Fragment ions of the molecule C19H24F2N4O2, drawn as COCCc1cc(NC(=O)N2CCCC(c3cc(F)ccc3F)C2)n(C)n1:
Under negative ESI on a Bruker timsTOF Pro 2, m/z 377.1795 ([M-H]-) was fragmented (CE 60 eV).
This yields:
mass/charge | 94.0410 | 107.0281 | 120.0577 | 127.0360 | 133.0478 | 139.0752 | 152.0836 | 154.0982
I(rel) | 96 | 25 | 46 | 98 | 23 | 999 | 127 | 248
assignment | C4H4N3- | - | - | C7H5F2- | - | - | - | C7H12N3O-
CCS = 198.9
